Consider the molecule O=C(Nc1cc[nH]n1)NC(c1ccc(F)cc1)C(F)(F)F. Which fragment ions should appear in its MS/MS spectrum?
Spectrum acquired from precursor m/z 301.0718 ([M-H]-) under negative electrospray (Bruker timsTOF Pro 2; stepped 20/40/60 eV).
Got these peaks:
{"mz": [82.0417,108.0212,110.0039,130.0121,150.0156,178.0098,198.0179,218.0251,241.0536,242.0612,261.0591,261.0696], "relInt": [0.27,0.43,0.03,0.02,0.05,0.03,1.00,0.16,0.28,0.03,0.14,0.02]}
